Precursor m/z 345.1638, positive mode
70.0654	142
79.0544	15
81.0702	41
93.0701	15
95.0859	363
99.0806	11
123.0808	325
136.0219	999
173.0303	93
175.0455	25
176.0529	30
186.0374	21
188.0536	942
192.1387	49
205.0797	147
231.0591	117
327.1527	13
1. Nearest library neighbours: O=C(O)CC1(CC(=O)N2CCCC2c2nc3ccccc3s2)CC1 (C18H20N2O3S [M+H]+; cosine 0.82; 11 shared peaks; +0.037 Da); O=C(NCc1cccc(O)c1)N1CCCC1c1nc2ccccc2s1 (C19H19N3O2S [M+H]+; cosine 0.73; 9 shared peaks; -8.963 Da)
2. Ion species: [M+H]+
3. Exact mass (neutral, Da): 344.1558
4. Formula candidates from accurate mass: C19H24N2O2S (+2.0 ppm), C14H19F3N6O (-2.1 ppm), C14H30FO4PS (-6.2 ppm), C11H23ClF2N6O2 (+7.6 ppm), C15H20N8S (+9.8 ppm); 64 CHNOPSFCl formulas within 10 ppm
5. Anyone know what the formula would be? C19H24N2O2S
6. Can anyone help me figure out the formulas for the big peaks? 205.0797 C11H13N2S+; 188.0536 C11H10NS+; 136.0219 C7H6NS+; 123.0808 C8H11O+; 95.0859 C7H11+
7. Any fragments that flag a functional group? 70.0654 = pyrrolinium (proline/pyrrolidine immonium)
8. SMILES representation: O=C(CC1(O)CCCCC1)N1CCCC1c1nc2ccccc2s1
9. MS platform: Bruker timsTOF Pro 2
10. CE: 40 eV
11. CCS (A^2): 179.3
